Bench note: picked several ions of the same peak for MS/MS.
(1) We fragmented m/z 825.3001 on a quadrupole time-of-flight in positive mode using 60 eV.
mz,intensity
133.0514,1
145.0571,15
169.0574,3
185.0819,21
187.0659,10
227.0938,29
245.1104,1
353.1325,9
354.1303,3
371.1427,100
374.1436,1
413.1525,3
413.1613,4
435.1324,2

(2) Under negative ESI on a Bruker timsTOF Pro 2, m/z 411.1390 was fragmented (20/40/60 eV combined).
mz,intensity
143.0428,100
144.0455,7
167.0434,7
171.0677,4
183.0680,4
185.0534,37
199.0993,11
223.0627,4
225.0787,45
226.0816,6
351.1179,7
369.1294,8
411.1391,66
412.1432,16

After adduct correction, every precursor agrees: 412.1464 from 825.3001 as [2M+H]+, 412.1463 from 411.1390 as [M-H]-.
Formula: C20H18F2N6O2
Fragments: from the [M-H]- precursor, 369.1294 C18H15F2N6O-, 225.0787 C12H9N4O-, 199.0993 C11H11N4-, 185.0534 C8H7F2N2O-, 143.0428 C6H5F2N2-
Smiles: c12nc(C)c(CCC(=O)Nc3cc(F)c(F)cc3NC(C)=O)c(C)n1ncc2C#N
